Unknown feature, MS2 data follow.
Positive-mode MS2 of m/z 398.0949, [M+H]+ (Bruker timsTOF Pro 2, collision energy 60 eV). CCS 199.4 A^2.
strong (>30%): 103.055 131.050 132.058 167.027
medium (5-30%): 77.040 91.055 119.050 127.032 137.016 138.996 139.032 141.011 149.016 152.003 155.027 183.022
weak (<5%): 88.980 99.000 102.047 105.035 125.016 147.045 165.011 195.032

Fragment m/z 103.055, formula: C8H7+. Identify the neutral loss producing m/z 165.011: C8H15N3O3S. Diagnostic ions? 91.055 = benzyl/tropylium; 77.040 = phenyl. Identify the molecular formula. C17H20ClN3O4S. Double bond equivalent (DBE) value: 9. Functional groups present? sulfonamide; benzene ring; aryl chloride. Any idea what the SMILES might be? C1CCC(Cc2nnc(NS(=O)(=O)c3cc(Cl)c4c(c3)CC(C)O4)o2)C1.
